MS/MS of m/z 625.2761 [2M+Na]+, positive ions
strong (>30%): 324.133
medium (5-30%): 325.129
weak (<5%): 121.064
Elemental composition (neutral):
C16H19N3O3
Annotated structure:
Cc1nc(C(=O)N2CCCC(CCC(=O)O)C2)ccc1C#N
Which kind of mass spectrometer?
Bruker timsTOF Pro 2
Which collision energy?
20/40/60 eV combined
CCS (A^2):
246.5
